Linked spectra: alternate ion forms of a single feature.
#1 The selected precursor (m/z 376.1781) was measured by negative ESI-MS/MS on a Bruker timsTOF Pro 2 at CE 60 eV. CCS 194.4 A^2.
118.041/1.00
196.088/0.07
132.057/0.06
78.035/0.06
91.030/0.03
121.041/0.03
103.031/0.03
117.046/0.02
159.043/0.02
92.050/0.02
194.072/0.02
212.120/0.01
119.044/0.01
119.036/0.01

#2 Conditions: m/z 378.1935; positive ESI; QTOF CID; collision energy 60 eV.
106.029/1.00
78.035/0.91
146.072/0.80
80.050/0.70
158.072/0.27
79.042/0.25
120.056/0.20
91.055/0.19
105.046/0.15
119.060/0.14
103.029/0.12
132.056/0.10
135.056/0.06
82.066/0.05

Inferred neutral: 377.1854 from 376.1781 as [M-H]-; 377.1862 from 378.1935 as [M+H]+
1. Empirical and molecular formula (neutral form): C21H23N5O2
2. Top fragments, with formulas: from the [M-H]- precursor, 196.088 C12H10N3-; 132.057 C7H6N3-; 118.041 C6H4N3-; 91.030 C5H3N2-; 78.035 C5H4N-
3. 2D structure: N#Cc1cccnc1NC1CCOC1C1CCN(C(=O)c2ccncc2)CC1
